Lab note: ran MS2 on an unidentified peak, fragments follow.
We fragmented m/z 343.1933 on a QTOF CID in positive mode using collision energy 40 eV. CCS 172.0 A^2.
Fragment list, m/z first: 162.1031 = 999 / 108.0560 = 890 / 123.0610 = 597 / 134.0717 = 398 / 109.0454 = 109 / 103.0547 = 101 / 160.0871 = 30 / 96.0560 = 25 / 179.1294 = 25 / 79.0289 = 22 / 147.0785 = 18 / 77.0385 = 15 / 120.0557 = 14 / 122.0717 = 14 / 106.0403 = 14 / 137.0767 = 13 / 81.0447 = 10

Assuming [M+H]+, subtracting the adduct gives 343.1933 - 1.0073 = 342.1860 Da for the neutral.
Accurate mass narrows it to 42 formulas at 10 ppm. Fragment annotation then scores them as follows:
C19H23FN4O +1.3 ppm, 100%
C16H24F2N4O2 -2.1 ppm, 100%
C17H28FN2O2P -3.6 ppm, 100%
C18H28ClFN2O -4.1 ppm, 100%
C12H20F2N10 +5.8 ppm, 100%
C12H20F2N10 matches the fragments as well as C19H23FN4O; still, the formula is C19H23FN4O (+1.3 ppm, RDBE 10).
Major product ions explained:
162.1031 C9H12N3+, loss of C10H12FNO
160.0871 C9H10N3+, loss of C10H14FNO
134.0717 C7H8N3+, loss of C12H16FNO
123.0610 C8H8F+, loss of C11H16N4O
109.0454 C7H6F+, loss of C12H18N4O; fluorobenzyl
108.0560 C5H6N3+, loss of C14H18FNO
103.0547 C8H7+, loss of C11H17FN4O
Likely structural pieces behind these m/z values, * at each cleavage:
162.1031 *C1CCN(c2ncccn2)CC1
160.0871 *C1CCN(c2ncccn2)CC1
123.0610 *C(C)c1cccc(F)c1
109.0454 *C(*)c1cccc(F)c1
Structure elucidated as c1(N2CCC(NC(=O)CC(C)c3cccc(F)c3)CC2)ncccn1; its formula is C19H23FN4O.
